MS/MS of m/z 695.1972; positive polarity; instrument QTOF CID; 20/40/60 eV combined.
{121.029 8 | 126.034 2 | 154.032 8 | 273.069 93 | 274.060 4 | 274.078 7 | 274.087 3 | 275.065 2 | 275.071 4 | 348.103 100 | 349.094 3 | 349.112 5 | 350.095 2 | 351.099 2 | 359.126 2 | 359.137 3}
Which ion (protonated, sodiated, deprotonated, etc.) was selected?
[2M+H]+
What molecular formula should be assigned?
C16H17N3O4S
Assigned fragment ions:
273.069 C14H13N2O2S+; 154.032 C7H8NOS+
Structure, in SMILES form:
c1cc(NC(=O)c2cnc(C(C)C)s2)ccc1C(=O)NCC(=O)O
